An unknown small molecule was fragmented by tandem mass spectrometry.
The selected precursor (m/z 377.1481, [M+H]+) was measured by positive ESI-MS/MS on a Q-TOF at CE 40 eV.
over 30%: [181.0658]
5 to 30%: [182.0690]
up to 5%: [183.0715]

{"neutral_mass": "376.1399", "precursor_ion": "C20H20F3N2O2+", "formula": "C20H19F3N2O2", "rdbe": "11", "groups": "amide; tertiary amine; benzene ring; piperazine; trifluoromethyl", "smiles": "O=C(C1c2ccccc2Oc2ccccc21)N1CCN(CC(F)(F)F)CC1"}
